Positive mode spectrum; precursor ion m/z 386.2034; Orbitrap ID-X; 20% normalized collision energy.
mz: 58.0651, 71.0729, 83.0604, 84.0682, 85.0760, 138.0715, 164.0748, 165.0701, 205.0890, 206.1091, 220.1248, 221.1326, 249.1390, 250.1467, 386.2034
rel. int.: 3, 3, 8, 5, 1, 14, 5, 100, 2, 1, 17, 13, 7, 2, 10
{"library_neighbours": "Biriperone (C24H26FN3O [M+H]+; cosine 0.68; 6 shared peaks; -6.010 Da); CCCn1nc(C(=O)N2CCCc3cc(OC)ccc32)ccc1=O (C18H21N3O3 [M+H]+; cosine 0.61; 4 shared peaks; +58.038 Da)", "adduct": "[M+H]+", "formula": "C25H24FN3", "fragments": "221.1326 C17H17+, 220.1248 C12H15FN3+, 165.0701 C13H9+, 138.0715 C8H9FN+, 83.0604 C4H7N2+", "smiles": "CC(=NN1CCN(C2c3ccccc3-c3ccccc32)CC1)c1ccc(F)cc1", "name": "4-(9H-fluoren-9-yl)-N-[(1E)-1-(4-fluorophenyl)ethylidene]piperazin-1-amine"}
